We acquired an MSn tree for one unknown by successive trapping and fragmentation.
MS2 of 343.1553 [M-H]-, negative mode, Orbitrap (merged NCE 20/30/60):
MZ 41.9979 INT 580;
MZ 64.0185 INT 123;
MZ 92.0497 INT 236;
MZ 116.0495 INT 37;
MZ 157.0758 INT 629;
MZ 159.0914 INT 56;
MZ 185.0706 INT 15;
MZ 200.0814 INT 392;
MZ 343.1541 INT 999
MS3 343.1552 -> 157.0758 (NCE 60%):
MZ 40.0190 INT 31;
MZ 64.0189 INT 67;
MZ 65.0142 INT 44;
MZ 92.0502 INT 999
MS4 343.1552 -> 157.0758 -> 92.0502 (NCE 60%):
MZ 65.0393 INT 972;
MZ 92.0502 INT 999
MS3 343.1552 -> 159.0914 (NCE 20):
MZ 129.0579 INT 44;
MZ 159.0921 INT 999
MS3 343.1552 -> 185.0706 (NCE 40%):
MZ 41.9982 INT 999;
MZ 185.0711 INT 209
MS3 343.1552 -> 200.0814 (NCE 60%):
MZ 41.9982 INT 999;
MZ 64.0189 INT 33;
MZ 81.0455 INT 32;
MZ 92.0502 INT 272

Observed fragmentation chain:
C21H19N4O- -(C10H10N2)-> C11H9N2O-
C21H19N4O- -(C10H9N)-> C11H10N3O-
formula	C21H20N4O
smiles	Cc1cnn(-c2ccccc2)c1C(=O)NCCc1c[nH]c2ccccc12
